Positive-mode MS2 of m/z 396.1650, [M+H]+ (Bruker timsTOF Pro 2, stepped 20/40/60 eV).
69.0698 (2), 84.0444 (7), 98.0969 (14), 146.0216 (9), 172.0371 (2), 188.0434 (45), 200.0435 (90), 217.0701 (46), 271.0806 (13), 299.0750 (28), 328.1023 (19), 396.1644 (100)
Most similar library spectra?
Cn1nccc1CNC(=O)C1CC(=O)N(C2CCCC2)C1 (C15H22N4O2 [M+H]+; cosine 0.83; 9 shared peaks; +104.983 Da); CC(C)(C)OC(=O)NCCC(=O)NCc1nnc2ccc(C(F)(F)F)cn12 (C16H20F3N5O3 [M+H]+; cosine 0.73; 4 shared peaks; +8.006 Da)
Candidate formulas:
C10H27F2N7O3S2 (-1.9 ppm), C18H20F3N5O2 (+2.1 ppm), C17H25ClF3N3O2 (-2.6 ppm), C17H30FNO4S2 (-5.8 ppm); 105 CHNOPSFCl formulas within 10 ppm
MolecularFormula:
C18H20F3N5O2
Proposed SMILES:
O=C(NCc1nnc2ccc(C(F)(F)F)cn12)C1CC(=O)N(C2CCCC2)C1
